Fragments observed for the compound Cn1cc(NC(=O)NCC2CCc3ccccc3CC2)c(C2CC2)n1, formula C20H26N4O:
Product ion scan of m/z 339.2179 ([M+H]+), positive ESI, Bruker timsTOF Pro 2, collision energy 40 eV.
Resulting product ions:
strong (>30%): 136.051 [C6H6N3O+] 164.083 [C8H10N3O+]
medium (5-30%): 80.051 [C5H6N+] 97.077 [C5H9N2+] 117.071 [C9H9+] 138.103 [C7H12N3+]
weak (<5%): 95.061 [C5H7N2+] 109.077 [C6H9N2+] 119.061 [C7H7N2+] 121.077 [C7H9N2+] 131.086 [C10H11+] 136.088 [C7H10N3+] 137.072 149.059 [C7H7N3O+] 159.118 [C12H15+]
CCS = 195.4
